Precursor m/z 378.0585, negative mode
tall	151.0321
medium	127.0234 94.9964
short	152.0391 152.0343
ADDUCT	[M-H]-
CANDIDATE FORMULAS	C18H18ClNO4S (+3.3 ppm), C16H17F4NOS2 (-7.9 ppm), C14H11ClF5N5 (+9.1 ppm); 149 CHNOPSFCl formulas within 10 ppm
FORMULA	C18H18ClNO4S
FRAGMENTS	151.0321 C9H8Cl-, 127.0234 C6H7OS-, 94.9964 C5H3S-
GROUPS	carboxylic acid, amide, methoxy, benzene ring, pyrrolidine, thiophene, aryl chloride
NAME	(3S,4R)-4-(4-chlorophenyl)-1-[4-(methoxymethyl)thiophene-2-carbonyl]pyrrolidine-3-carboxylic acid
SMILES	COCc1csc(C(=O)N2CC(C(=O)O)C(c3ccc(Cl)cc3)C2)c1
INSTRUMENT	Bruker timsTOF Pro 2
COLLISION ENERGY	40 eV
CCS	196.4
